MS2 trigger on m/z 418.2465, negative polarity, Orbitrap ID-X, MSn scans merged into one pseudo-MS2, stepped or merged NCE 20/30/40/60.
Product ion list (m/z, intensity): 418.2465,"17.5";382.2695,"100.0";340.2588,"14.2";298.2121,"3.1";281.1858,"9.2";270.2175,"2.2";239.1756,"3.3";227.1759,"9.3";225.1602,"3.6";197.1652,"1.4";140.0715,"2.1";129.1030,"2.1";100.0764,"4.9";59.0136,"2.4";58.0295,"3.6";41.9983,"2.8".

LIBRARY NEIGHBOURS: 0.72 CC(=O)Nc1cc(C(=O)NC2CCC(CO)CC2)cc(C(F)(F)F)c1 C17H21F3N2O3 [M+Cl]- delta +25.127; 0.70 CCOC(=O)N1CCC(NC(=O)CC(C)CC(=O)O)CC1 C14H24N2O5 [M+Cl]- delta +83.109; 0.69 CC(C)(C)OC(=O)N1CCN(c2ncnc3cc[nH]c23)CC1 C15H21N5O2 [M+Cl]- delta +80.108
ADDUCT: [M+Cl]-
FORMULA: C20H37N3O4
NEUTRAL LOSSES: ClH (hydrogen chloride) to 382.2695
CLASS: Amino acids, peptides, and analogues
NAME: Calpain inhibitor I
SMILES: CCCCC(C=O)NC(=O)C(CC(C)C)NC(=O)C(CC(C)C)NC(C)=O
